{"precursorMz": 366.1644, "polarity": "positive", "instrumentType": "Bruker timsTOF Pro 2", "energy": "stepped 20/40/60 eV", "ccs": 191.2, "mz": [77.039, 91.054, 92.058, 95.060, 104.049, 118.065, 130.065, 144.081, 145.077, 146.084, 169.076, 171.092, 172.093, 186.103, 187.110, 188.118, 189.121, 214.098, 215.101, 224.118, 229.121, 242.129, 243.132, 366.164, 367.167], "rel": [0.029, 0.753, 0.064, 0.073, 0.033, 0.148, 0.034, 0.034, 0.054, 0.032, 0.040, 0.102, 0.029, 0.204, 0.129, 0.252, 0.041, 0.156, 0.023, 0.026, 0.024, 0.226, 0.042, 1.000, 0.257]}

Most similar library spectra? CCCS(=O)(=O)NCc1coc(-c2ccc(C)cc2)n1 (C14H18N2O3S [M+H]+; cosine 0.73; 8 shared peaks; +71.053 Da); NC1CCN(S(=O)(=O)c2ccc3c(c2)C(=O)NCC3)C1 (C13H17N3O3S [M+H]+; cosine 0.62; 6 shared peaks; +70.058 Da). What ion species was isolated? [M+H]+. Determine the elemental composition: C21H23N3OS. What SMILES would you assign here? Cc1nn(-c2ccccc2)c(C)c1NC(=O)CCSCc1ccccc1. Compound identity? 3-(benzylsulfanyl)-N-(3,5-dimethyl-1-phenyl-1H-pyrazol-4-yl)propanamide.
